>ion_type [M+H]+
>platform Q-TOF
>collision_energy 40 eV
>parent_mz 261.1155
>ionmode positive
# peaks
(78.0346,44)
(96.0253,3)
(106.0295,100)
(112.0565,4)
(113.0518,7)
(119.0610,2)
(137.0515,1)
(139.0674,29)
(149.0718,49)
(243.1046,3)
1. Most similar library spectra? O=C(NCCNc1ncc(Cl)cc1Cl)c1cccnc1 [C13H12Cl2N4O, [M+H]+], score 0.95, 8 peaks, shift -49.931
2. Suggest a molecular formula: C13H13FN4O
3. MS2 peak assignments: 149.0718 C8H9N2O+, 139.0674 C7H8FN2+, 106.0295 C6H4NO+
4. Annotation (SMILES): O=C(NCCNc1ncccc1F)c1cccnc1
